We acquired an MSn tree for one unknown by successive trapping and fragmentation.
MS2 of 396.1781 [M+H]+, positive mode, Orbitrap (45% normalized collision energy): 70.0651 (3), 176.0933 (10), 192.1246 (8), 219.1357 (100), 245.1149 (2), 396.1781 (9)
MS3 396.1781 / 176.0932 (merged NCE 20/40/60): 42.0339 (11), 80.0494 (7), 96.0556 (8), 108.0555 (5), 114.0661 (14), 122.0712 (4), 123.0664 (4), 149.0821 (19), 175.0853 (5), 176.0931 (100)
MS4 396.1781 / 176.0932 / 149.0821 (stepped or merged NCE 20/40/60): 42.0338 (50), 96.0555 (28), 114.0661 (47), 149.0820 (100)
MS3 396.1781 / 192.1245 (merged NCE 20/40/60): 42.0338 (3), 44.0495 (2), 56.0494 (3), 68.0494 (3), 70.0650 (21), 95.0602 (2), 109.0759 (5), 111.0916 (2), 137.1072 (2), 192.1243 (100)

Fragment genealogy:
C19H22N7O3+, minus C11H12N2O3 gives C8H10N5+, minus CHN gives C7H9N4+
C19H22N7O3+, minus C10H8N2O3 gives C9H14N5+
{"formula": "C19H21N7O3", "name": "N-(2,3-DIHYDRO-1,4-BENZODIOXIN-6-YL)-4-{3-METHYL-[1,2,4]TRIAZOLO[4,3-B]PYRIDAZIN-7-YL}PIPERAZINE-1-CARBOXAMIDE", "smiles": "Cc1nnc2cc(N3CCN(C(=O)Nc4ccc5c(c4)OCCO5)CC3)cnn12"}
